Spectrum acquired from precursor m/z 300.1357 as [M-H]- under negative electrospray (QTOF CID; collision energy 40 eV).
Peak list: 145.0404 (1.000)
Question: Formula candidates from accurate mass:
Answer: C16H19N3O3 (+1.1 ppm), C15H24ClNO3 (-5.0 ppm), C11H19F4N3O2 (+5.4 ppm); 30 CHNOPSFCl formulas within 10 ppm
Question: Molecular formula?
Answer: C16H19N3O3
Question: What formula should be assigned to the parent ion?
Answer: C16H18N3O3-
Question: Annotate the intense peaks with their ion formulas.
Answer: 145.0404 C8H5N2O-
Question: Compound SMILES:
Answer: O=C(NCC1(O)CCCCC1)c1nc2ccccc2c(=O)[nH]1
